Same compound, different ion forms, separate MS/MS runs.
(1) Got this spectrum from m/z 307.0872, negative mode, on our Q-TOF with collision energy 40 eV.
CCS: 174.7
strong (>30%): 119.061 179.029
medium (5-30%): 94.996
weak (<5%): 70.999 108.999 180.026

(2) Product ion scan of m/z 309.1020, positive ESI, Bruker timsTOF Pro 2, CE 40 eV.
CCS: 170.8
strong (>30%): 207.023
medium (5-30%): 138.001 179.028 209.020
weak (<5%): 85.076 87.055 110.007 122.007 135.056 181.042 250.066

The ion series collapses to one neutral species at 308.0945 from 307.0872 as [M-H]-; 308.0947 from 309.1020 as [M+H]+.
Which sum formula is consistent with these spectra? C13H16N4O3S. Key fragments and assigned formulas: from the [M-H]- precursor, 179.029 C8H7N2OS-. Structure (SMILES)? CC(=O)NCCNC(=O)c1sc2ncn(C)c(=O)c2c1C.
